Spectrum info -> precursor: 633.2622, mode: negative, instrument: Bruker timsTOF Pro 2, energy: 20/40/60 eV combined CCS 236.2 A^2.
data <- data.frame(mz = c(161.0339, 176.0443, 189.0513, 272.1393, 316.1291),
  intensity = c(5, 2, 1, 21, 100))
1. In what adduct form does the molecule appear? [2M-H]-
2. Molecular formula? C14H18F3N3O2
3. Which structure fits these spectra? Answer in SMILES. FC(F)(F)c1cc(N2CCCC(CCC(=O)O)C2)nc(C)n1
4. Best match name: 3-{1-[2-methyl-6-(trifluoromethyl)pyrimidin-4-yl]piperidin-3-yl}propanoic acid
